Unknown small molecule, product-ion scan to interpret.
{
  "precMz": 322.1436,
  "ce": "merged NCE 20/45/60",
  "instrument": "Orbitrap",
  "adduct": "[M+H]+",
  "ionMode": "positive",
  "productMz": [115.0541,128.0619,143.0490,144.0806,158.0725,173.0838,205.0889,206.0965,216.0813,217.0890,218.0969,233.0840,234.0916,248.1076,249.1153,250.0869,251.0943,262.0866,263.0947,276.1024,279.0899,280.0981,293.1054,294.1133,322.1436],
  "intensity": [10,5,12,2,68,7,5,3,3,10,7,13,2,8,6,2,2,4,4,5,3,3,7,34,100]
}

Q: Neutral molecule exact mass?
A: 321.1365
Q: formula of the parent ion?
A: C20H20NO3+
Q: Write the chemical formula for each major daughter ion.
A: 294.1133 C18H16NO3+; 293.1054 C18H15NO3+; 248.1076 C17H14NO+; 233.0840 C16H11NO+; 217.0890 C16H11N+; 158.0725 C11H10O+; 143.0490 C10H7O+; 115.0541 C9H7+
Q: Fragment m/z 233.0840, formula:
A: C16H11NO+
Q: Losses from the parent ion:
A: C2H4 (ethylene) to 294.1133, C3H6O2 (C3H6O2 (methyl acetate or propionic acid)) to 248.1076
Q: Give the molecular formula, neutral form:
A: C20H19NO3
Q: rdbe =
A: 12
Q: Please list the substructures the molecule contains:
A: ester, methoxy, aniline nitrogen, benzene ring
Q: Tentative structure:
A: CCOC(=O)c1cccc(Nc2cc(OC)cc3ccccc23)c1
Q: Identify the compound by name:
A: CDC25B-IN-1
